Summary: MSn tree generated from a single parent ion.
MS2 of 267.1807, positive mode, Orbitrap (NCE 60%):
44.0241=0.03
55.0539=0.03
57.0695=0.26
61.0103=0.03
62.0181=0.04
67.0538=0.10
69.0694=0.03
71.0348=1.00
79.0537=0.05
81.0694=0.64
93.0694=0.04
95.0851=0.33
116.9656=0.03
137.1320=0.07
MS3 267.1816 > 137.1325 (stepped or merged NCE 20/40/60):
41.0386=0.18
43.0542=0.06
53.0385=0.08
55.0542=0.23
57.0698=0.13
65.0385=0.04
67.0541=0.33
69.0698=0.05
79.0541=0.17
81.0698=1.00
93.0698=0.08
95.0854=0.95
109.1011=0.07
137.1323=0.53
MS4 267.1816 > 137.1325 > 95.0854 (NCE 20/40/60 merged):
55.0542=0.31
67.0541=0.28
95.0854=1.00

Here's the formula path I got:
C13H23N4O2+ -(C3H6N4O2)-> C10H17+ -(C3H6)-> C7H11+
Precursor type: [M+H]+. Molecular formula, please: C13H22N4O2. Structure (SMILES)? CC(C)(C)C1CCC(CC(=O)O)(n2cnnn2)CC1.
